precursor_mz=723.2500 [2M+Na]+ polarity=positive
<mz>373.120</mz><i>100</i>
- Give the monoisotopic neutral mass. 350.1300
- Best-fit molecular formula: C17H22N2O4S
- MS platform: Bruker timsTOF Pro 2
- CE: 20/40/60 eV combined
- Collision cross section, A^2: 251.7
